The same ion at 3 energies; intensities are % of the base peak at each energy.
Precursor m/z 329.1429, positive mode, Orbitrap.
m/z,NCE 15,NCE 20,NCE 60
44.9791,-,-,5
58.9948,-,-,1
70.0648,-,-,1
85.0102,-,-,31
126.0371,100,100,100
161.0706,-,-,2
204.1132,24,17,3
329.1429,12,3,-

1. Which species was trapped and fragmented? [M+H]+
2. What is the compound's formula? C17H20N4OS
3. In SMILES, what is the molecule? Cc1nc(C)c(CN2CCN(c3nc4ccccc4o3)CC2)s1
